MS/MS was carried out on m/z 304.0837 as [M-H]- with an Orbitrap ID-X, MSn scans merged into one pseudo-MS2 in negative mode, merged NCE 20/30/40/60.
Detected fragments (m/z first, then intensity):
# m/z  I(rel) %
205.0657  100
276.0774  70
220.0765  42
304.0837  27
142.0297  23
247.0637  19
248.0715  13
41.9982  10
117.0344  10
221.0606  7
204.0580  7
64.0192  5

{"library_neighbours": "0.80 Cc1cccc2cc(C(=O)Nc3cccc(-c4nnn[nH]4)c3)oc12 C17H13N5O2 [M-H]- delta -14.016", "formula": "C16H11N5O2", "fragments": "221.0606 C15H9O2-, 220.0765 C15H10NO-, 142.0297 C9H4NO-, 117.0344 C8H5O-, 41.9982 CNO-", "smiles": "C(=O)(Nc1cccc(-c2nn[nH]n2)c1)c1cc2ccccc2o1"}
